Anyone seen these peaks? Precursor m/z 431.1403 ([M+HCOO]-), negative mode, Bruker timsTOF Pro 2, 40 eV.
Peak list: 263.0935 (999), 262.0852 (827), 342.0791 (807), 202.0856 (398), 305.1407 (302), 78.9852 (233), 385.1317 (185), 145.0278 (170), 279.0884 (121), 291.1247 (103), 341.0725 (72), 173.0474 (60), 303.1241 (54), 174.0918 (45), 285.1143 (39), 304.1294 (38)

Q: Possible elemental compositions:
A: C17H29Cl2FO4 (-1.5 ppm), C19H22N4O3S (+2.2 ppm), C17H24FN2O5P (+3.7 ppm), C25H23O2P (-3.8 ppm), C26H23ClO (-4.3 ppm); 121 CHNOPSFCl formulas within 10 ppm
Q: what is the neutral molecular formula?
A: C19H22N4O3S
Q: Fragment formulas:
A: 385.1317 C19H21N4O3S-; 341.0725 C16H13N4O3S-; 305.1407 C18H17N4O-; 291.1247 C17H15N4O-; 263.0935 C15H11N4O-; 173.0474 C8H5N4O-; 78.9852 CH3O2S-
Q: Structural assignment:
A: CC(C)c1noc(-c2ccnc(NCc3cccc(CS(C)(=O)=O)c3)c2)n1
